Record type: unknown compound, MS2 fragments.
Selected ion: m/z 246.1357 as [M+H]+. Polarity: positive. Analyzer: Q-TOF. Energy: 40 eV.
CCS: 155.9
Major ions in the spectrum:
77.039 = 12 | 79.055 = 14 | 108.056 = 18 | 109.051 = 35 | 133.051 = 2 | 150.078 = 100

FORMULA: C12H15N5O
SMILES: Cc1cc(NC2C=CC(CO)C2)n2ncnc2n1
NAME: [(1R,4S)-4-({5-methyl-[1,2,4]triazolo[1,5-a]pyrimidin-7-yl}amino)cyclopent-2-en-1-yl]methanol
